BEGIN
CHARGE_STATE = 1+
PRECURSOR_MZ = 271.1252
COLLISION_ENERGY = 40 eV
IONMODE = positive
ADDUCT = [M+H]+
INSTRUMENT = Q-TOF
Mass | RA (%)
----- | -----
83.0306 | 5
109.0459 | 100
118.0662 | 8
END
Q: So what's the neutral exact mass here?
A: 270.1168
Q: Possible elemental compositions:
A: C13H16F2N2O2 (-0.2 ppm), C8H22N4O2S2 (-1.8 ppm), C8H17ClF2N6 (+2.9 ppm), C10H23ClN2O2S (+3.9 ppm), C16H15FN2O (+4.0 ppm); 22 CHNOPSFCl formulas within 10 ppm
Q: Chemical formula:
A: C16H15FN2O
Q: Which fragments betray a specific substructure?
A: 109.0459 = fluorobenzyl
Q: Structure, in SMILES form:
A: NC(=O)C1Cc2ccccc2N1Cc1ccc(F)cc1
